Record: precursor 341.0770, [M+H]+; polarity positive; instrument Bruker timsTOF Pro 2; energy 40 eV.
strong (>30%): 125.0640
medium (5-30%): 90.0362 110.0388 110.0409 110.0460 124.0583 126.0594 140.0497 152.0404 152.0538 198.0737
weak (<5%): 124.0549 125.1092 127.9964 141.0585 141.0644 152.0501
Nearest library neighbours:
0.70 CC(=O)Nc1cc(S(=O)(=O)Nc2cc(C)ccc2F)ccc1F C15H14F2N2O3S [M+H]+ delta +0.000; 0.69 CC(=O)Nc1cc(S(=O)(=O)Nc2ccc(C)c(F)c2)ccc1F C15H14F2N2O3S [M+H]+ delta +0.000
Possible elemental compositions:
C15H14F2N2O3S (+1.2 ppm), C13H16F4N2S2 (+1.8 ppm), C15H17FN2O2S2 (-5.4 ppm); 115 CHNOPSFCl formulas within 10 ppm
Provide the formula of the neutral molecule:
C15H14F2N2O3S
Top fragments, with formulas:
152.0501 C8H7FNO+, 124.0549 C7H7FN+, 110.0388 C6H5FN+
Give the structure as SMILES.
O=S(=O)(Nc1cc(F)ccc1C)c1ccc(F)c(NC(C)=O)c1
